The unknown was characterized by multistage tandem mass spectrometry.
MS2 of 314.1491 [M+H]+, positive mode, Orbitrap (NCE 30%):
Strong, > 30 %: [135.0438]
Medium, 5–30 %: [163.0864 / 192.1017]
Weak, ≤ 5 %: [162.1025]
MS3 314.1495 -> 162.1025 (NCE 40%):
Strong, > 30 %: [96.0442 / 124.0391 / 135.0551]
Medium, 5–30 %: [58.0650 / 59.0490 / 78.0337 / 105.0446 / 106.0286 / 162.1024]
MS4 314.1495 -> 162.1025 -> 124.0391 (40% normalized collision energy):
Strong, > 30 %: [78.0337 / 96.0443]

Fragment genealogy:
C17H20N3O3+ -(C8H8O3)-> C9H12N3+
{"formula": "C17H19N3O3", "smiles": "c1(C(=O)NCCCNC(=O)c2ccccn2)ccccc1OC", "name": "N-[3-(o-anisoylamino)propyl]picolinamide"}
